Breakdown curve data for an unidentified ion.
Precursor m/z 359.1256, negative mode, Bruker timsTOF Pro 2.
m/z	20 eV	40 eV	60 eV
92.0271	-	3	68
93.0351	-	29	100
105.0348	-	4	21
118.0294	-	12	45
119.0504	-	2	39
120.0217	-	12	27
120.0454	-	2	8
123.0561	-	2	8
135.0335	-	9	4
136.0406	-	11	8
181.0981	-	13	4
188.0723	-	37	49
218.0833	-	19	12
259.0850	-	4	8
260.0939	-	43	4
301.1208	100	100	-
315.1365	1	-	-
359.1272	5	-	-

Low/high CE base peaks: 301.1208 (C16H17N2O4-) / 93.0351 (C6H5O-).
adduct: [M-H]-
fragments: 301.1208 C16H17N2O4-, 260.0939 C14H14NO4-, 218.0833 C12H12NO3-, 188.0723 C11H10NO2-, 181.0981 C9H13N2O2-, 136.0406 C7H6NO2-, 120.0217 C7H4O2-, 119.0504 C8H7O-
formula: C18H20N2O6
smiles: Cc1cc(C2(NC(=O)c3ccc(OCC(=O)O)cc3)CCOCC2)on1
name: 2-(4-{[4-(3-methyl-1,2-oxazol-5-yl)oxan-4-yl]carbamoyl}phenoxy)acetic acid
